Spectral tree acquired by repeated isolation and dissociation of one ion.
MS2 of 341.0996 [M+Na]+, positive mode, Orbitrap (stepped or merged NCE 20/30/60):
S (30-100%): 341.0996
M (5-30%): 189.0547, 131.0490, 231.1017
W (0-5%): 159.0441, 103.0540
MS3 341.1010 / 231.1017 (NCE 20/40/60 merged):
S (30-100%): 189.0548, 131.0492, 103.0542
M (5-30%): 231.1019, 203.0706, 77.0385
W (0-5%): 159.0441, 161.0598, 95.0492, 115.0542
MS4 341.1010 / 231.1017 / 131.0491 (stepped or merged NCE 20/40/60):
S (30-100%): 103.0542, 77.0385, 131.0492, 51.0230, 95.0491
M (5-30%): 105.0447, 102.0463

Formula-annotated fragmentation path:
C17H18NaO6+, minus C3H3NaO3 gives C14H15O3+, minus C5H8O2 gives C9H7O+
- What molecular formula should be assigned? C17H18O6
- What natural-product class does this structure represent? Shikimates and Phenylpropanoids > Coumarins
- Structure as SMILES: COc1ccc2ccc(=O)oc2c1C(OC(C)=O)C(=O)C(C)C
- Compound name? Hainanmurpanin
- Organisms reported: Murraya paniculata, Murraya exotica
